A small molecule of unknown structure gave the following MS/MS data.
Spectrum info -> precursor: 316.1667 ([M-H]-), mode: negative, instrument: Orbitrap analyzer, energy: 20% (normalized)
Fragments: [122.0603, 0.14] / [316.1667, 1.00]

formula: C17H23N3O3
smiles: O=C(NCc1cccc(O)c1)NC1CCN(C(=O)C2CC2)CC1
